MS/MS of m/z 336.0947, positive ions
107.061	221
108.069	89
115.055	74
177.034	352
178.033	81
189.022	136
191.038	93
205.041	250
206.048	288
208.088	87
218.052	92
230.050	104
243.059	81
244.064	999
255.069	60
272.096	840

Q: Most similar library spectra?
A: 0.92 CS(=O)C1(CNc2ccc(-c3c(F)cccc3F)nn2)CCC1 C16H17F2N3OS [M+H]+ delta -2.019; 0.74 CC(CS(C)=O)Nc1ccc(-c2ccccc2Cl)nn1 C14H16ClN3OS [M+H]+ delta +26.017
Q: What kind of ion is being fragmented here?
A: [M+H]+
Q: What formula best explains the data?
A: C16H18ClN3OS
Q: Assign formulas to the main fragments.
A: 272.096 C15H15ClN3+, 244.064 C13H11ClN3+, 206.048 C10H9ClN3+
Q: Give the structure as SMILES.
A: CS(=O)C1(CNc2ccc(-c3ccccc3Cl)nn2)CCC1
Q: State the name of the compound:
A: 6-(2-chlorophenyl)-N-[(1-methanesulfinylcyclobutyl)methyl]pyridazin-3-amine
Q: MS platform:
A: Bruker timsTOF Pro 2
Q: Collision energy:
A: 40 eV
